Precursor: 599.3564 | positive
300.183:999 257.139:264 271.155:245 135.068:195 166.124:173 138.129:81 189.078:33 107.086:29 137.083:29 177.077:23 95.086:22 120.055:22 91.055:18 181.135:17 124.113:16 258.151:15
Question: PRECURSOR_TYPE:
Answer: [2M+H]+
Question: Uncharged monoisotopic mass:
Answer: 299.1746
Question: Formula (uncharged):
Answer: C16H21N5O
Question: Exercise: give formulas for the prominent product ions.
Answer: 300.183 C16H22N5O+; 271.155 C15H19N4O+; 257.139 C14H17N4O+; 189.078 C9H9N4O+; 138.129 C9H16N+; 135.068 C6H7N4+
Question: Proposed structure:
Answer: Cc1cnc(-c2noc(C3CNCC34CCCCC4)n2)nc1
Question: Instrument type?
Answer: Bruker timsTOF Pro 2
Question: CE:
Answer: 60 eV
Question: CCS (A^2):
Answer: 244.6
